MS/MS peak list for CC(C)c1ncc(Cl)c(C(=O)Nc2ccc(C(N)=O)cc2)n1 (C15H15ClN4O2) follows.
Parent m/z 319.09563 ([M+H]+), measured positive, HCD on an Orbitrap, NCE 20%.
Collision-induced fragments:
# over 30%
155.03700 [C7H8ClN2+] 180.98430 201.04257 301.08536 [C15H14ClN4O+] 302.06930 [C15H13ClN3O2+] 319.09576 [C15H16ClN4O2+]
# 5 to 30%
119.06031 [C7H7N2+] 120.04436 [C7H6NO+] 157.05263 [C7H10ClN2+] 163.05035 [C8H7N2O2+]
